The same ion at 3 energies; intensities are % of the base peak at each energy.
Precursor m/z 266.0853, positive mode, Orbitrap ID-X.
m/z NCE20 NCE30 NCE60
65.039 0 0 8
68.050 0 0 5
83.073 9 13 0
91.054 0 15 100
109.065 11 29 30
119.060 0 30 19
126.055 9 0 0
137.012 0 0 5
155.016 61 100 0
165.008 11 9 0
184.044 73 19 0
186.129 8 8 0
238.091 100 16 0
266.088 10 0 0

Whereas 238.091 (C12H16NO2S+) is the most intense fragment under gentle conditions, 91.054 (C7H7+) prevails under harsh ones.
adduct: [M+H-H2O]+
fragments: 238.091 C12H16NO2S+, 184.044 C8H10NO2S+, 155.016 C7H7O2S+, 91.054 C7H7+, 83.073 C5H9N+
formula: C13H17NO4S
smiles: Cc1ccc(S(=O)(=O)N2CCCC(C(=O)O)C2)cc1
